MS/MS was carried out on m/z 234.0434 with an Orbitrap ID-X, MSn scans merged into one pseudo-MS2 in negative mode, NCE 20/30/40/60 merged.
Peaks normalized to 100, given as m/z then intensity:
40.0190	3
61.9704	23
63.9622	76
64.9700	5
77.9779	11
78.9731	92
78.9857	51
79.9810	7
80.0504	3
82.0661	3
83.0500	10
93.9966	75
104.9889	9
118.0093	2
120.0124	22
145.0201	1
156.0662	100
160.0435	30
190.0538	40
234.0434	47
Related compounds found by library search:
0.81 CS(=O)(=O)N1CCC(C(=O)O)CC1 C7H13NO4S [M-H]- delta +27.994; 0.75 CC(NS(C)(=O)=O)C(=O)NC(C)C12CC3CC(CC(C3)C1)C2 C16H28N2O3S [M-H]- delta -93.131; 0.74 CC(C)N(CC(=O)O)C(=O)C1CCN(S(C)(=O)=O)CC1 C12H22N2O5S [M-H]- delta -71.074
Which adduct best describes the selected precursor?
[M-H]-
Anyone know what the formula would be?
C8H13NO5S
Identify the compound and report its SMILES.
C12COCC1(C(=O)O)CN(S(C)(=O)=O)C2
